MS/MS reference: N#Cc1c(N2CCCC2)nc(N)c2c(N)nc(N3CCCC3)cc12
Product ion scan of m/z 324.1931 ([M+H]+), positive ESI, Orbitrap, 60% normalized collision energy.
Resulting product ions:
strong (>30%): 70.0650 72.0806 240.0999 253.1203 282.1473 307.1678 324.1943
medium (5-30%): 55.0541 200.0808 209.0826 211.0733 211.0984 228.1250 236.0937 238.1091 241.1078 255.1356 262.1095 290.1412 322.1787
